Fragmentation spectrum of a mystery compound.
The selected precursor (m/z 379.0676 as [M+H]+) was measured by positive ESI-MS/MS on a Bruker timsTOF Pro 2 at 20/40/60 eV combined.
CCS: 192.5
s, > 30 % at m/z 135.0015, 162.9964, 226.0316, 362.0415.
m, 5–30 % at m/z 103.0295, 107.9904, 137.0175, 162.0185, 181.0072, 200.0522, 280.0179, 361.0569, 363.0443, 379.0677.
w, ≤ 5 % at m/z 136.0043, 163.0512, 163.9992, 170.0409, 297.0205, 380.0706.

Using [M+H]+, the arithmetic 379.0676 - 1.0073 gives 378.0603 Da for M.
Taking C16H12F2N4O3S from the 182 candidates at 10 ppm (+1.3 ppm error, RDBE 12).
Peak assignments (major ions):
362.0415 C16H10F2N3O3S+, loss of ammonia (H3N)
361.0569 C16H11F2N4O2S+, loss of water (H2O)
162.9964 C7H3N2OS+, loss of C9H10F2N2O2
135.0015 C6H3N2S+, loss of C10H10F2N2O3
103.0295 C6H3N2+, loss of C10H10F2N2O3S
Parts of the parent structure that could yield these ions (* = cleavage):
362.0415 *C(=O)c1ccc(OCC(F)F)c(NC(=O)c2nc3cccnc3s2)c1
162.9964 *C(=O)c1nc2cccnc2s1
135.0015 *c1nc2cccnc2s1
Assigned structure NC(=O)c1ccc(OCC(F)F)c(NC(=O)c2nc3cccnc3s2)c1; molecular formula C16H12F2N4O3S.
